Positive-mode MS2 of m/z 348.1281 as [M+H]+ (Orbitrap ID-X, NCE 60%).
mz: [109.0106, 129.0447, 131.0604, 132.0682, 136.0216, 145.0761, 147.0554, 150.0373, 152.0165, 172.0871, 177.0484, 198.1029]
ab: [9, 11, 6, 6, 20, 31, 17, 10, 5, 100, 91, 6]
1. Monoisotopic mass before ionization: 347.1205
2. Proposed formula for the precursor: C19H18N5S+
3. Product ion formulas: 198.1029 C12H12N3+; 177.0484 C9H9N2S+; 172.0871 C10H10N3+; 136.0216 C7H6NS+; 131.0604 C8H7N2+; 129.0447 C8H5N2+
4. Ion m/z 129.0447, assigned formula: C8H5N2+
5. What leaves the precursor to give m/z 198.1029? C7H6N2S
6. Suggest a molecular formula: C19H17N5S
7. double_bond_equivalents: 14
8. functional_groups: aniline nitrogen; benzene ring; piperazine
9. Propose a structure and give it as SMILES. c1ccc2nc(N3CCN(c4nsc5ccccc45)CC3)cnc2c1
